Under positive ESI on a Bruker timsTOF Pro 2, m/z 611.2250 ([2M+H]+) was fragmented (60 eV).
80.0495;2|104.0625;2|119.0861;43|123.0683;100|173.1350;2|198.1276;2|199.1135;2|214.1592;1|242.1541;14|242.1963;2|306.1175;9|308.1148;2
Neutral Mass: 305.1086
Formula: C16H19NO3S
Fragments: 123.0683 C7H9NO+; 119.0861 C9H11+
Groups: sulfone; benzene ring; pyridine
Smiles: Cc1ccc(C)c(CS(=O)(=O)Cc2ccn(C)c(=O)c2)c1
